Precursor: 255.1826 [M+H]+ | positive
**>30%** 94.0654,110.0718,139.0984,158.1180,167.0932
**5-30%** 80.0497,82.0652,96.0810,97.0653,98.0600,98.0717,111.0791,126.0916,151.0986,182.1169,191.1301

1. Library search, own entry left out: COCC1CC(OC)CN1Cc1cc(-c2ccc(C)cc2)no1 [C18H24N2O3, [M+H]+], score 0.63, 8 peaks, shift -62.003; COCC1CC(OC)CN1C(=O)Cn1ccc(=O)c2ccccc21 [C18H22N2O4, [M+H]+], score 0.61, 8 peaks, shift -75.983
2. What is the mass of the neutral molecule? 254.1743
3. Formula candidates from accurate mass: C9H23FN4O3 (-0.4 ppm), C12H22N4O2 (+4.1 ppm), C7H23ClN8 (+7.5 ppm)
4. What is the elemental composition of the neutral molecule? C12H22N4O2
5. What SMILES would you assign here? CCc1nc(CN2CC(OC)CC2COC)n[nH]1
6. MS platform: Bruker timsTOF Pro 2
7. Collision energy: 40 eV
8. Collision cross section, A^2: 157.8
